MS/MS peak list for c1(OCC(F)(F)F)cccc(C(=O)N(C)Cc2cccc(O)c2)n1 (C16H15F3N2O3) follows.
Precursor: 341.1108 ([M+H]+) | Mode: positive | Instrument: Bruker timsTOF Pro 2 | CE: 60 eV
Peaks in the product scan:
(77.0388;51) <C6H5+>;(79.0548;16) <C6H7+>;(107.0497;100) <C7H7O+>
